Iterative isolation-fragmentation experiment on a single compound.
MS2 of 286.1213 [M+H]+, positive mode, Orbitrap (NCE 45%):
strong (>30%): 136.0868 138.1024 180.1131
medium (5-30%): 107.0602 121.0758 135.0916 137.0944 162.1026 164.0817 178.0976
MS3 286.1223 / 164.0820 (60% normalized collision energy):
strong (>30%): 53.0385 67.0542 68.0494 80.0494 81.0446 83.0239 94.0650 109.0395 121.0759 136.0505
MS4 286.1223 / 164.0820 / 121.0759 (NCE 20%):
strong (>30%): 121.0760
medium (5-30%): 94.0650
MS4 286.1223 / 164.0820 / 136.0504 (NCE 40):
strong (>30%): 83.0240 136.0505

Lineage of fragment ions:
C12H20N3O3S+, minus C4H10O2S gives C8H10N3O+, minus CHNO gives C7H9N2+
C12H20N3O3S+, minus C4H10O2S gives C8H10N3O+, minus C2H4 gives C6H6N3O+
FORMULA: C12H19N3O3S
SMILES: CC(C)S(=O)(=O)CC(=O)Nc1c2c(nn1C)CCC2
